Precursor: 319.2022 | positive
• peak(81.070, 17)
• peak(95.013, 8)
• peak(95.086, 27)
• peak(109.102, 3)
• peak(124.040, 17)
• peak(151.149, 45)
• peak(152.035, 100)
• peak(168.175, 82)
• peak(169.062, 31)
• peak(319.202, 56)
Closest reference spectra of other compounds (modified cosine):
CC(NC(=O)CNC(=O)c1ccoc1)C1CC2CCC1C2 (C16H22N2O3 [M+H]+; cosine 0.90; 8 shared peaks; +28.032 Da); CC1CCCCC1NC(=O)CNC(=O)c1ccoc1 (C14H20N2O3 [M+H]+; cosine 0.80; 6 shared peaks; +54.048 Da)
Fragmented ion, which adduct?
[M+H-H2O]+
What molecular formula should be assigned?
C18H28N2O4
Which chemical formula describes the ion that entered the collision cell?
C18H27N2O3+
Structural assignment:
CC(C)(C)C1CCC(O)(CNC(=O)CNC(=O)c2ccoc2)CC1
Which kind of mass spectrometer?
Bruker timsTOF Pro 2
Which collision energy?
20 eV
Collision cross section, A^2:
184.7
